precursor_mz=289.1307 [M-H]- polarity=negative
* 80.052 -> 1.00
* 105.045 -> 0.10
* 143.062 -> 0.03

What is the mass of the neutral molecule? 290.1379
What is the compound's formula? C14H18N4O3
What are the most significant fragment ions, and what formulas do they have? 143.062 C9H7N2-; 105.045 C6H5N2-; 80.052 C5H6N-
Predicted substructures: amide, pyrazole
In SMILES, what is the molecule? Cc1c[nH]cc1C(=O)NC1COCC1Oc1cnn(C)c1
Structure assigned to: 4-methyl-N-[(3S,4S)-4-[(1-methyl-1H-pyrazol-4-yl)oxy]oxolan-3-yl]-1H-pyrrole-3-carboxamide
Instrument: Bruker timsTOF Pro 2
Collision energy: 60 eV
Collision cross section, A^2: 164.7
